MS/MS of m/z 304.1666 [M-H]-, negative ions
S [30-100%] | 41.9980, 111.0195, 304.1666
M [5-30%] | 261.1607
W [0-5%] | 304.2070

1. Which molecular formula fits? C16H23N3O3
2. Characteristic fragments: 41.9980 = cyanate
3. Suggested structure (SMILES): O=C(NCCn1ccc(=O)[nH]c1=O)C1CC1C1CCCCC1
4. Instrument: Orbitrap ID-X
5. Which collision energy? NCE 20
